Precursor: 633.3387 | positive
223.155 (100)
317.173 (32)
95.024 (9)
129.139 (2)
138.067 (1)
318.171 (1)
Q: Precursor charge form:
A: [2M+H]+
Q: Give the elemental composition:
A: C15H20N6O2
Q: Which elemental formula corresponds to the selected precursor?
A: C30H41N12O4+
Q: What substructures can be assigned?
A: amide, piperazine, pyrazole
Q: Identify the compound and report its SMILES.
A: CCCC1CN(C(=O)c2cn[nH]c2)CCN1C(=O)c1cn[nH]c1
Q: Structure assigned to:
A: 2-propyl-1,4-bis(1H-pyrazole-4-carbonyl)piperazine
Q: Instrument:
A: Bruker timsTOF Pro 2
Q: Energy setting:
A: 40 eV
Q: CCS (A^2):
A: 239.9
